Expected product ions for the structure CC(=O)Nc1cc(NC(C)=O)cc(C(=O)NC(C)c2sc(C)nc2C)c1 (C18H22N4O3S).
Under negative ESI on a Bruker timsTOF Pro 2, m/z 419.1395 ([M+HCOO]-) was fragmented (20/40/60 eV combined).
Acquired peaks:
mz        intensity
107.067   110
112.022   37
149.072   84
149.085   72
150.065   54
191.083   206
191.087   91
191.089   87
192.077   392
218.093   42
234.090   81
234.093   121
234.096   62
260.099   37
260.106   153
373.133   999
